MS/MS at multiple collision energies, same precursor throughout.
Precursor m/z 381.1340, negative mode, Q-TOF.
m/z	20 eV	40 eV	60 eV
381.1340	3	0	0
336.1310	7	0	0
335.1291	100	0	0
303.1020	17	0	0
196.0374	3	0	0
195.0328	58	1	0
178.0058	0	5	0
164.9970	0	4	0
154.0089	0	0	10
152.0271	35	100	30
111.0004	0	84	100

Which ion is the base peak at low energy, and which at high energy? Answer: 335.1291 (C16H20ClN4O2-) and 111.0004 (C6H4Cl-), respectively.
{"adduct": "[M+HCOO]-", "formula": "C16H21ClN4O2", "smiles": "C(OC)C(NC(=O)NCCc1ccnn1C)c1ccc(Cl)cc1", "name": "1-[1-(4-chlorophenyl)-2-methoxyethyl]-3-[2-(1-methyl-1H-pyrazol-5-yl)ethyl]urea"}
